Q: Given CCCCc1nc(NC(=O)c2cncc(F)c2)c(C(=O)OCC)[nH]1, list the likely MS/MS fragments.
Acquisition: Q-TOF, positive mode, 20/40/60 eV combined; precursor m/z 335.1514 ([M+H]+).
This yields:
S (>30%): 96.0247 [C5H3FN+] 124.0195 [C6H3FNO+] 289.1102 [C14H14FN4O2+]
M (5-30%): 76.0187 [C5H2N+] 135.0356 162.0464 335.1518 [C16H20FN4O3+]
W (<5%): 167.0818 [C8H11N2O2+]
